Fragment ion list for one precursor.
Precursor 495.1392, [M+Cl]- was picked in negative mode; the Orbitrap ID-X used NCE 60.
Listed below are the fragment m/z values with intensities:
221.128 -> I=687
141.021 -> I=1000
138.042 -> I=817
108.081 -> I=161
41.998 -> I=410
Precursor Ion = C23H29Cl2N4O2S-
Formula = C23H29ClN4O2S
Rdbe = 11
Smiles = Cc1ncc(Cl)cc1NCc1ccc(C(=O)NC(CC2CCCC2)C(=O)NC2CC2)s1
